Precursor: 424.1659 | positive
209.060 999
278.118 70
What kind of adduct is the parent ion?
[M+H]+
Monoisotopic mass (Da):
423.1583
Which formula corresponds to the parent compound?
C26H21N3O3
Interpreted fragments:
278.118 C18H16NO2+; 209.060 C14H9O2+
Functional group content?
amide, ketone, benzene ring, pyrrolidine
Translate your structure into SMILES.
O=C(c1ccccc1)c1ccccc1C(=O)N1CCC(Oc2cnc3ccccc3n2)C1
Identified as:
2-{[1-(2-benzoylbenzoyl)pyrrolidin-3-yl]oxy}quinoxaline
Which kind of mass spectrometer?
Orbitrap ID-X
Collision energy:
NCE 30%
